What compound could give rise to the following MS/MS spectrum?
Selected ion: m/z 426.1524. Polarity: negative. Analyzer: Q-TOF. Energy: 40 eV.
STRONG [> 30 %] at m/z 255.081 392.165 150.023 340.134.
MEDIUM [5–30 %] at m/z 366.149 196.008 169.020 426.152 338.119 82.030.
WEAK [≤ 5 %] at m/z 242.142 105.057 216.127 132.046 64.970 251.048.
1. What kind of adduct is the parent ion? [M-H]-
2. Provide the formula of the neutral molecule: C19H29N3O4S2
3. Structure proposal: Cc1ccc(NC(=O)CN2CCSCCC2C)cc1S(=O)(=O)N1CCOCC1
4. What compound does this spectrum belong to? 2-(5-methyl-1,4-thiazepan-4-yl)-N-[4-methyl-3-(morpholine-4-sulfonyl)phenyl]acetamide
